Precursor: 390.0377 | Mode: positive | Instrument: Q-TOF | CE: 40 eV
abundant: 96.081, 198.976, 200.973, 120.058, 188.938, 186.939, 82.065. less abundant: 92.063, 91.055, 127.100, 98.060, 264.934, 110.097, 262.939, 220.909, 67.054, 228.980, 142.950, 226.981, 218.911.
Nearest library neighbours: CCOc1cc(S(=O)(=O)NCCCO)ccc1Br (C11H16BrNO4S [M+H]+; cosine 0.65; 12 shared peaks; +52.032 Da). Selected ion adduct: [M+H]+. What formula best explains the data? C15H20BrNO4S. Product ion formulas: 198.976 C8H8BrO+, 120.058 C8H8O+, 96.081 C6H10N+. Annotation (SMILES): CCOc1ccc(S(=O)(=O)N2CCOC3(CCC3)C2)cc1Br.
